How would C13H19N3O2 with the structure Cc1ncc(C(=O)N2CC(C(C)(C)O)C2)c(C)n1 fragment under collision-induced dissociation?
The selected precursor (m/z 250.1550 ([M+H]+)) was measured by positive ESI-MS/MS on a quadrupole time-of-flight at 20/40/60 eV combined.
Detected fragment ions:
|mass|I|annotation|
|:---|:---|:---|
|66.035|3|C4H4N+|
|80.050|9|C5H6N+|
|94.030|23||
|107.061|12|C6H7N2+|
|116.108|19|C6H14NO+|
|135.056|52|C7H7N2O+|
|137.072|11|C7H9N2O+|
|152.082|5|C7H10N3O+|
|164.083|4|C8H10N3O+|
|250.156|100|C13H20N3O2+|
CCS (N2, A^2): 162.9
